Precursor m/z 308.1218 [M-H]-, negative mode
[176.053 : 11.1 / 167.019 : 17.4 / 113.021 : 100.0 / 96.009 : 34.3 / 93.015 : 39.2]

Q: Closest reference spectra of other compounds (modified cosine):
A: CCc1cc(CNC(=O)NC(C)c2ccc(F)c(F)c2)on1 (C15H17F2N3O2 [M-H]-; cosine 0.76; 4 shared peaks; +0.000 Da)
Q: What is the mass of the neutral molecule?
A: 309.1289
Q: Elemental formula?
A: C15H17F2N3O2
Q: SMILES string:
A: CCC(NC(=O)NCc1cc(C)no1)c1cc(F)ccc1F
Q: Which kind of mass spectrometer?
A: Bruker timsTOF Pro 2
Q: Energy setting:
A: 40 eV
Q: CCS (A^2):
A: 171.4
